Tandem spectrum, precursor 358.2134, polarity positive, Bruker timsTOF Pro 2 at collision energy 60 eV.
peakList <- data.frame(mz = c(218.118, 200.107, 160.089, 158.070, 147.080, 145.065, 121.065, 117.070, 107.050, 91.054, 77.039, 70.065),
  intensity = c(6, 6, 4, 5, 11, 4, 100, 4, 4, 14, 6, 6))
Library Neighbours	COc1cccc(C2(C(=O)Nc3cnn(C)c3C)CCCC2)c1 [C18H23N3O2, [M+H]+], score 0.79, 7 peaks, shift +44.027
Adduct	[M+H]+
Formula	C20H27N3O3
Rdbe	9
Smiles	COc1ccc(CC2CCCN2C(=O)NC2CCN(C3CC3)C2=O)cc1
Name	N-(1-cyclopropyl-2-oxopyrrolidin-3-yl)-2-[(4-methoxyphenyl)methyl]pyrrolidine-1-carboxamide
